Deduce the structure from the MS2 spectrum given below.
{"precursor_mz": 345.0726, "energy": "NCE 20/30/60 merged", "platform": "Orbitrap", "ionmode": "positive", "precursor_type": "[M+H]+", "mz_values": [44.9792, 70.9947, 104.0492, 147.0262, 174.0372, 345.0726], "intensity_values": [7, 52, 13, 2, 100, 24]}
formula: C17H16N2O2S2
smiles: O=S(=O)(NCc1csc(-c2ccccc2)n1)c1ccc(C)cc1
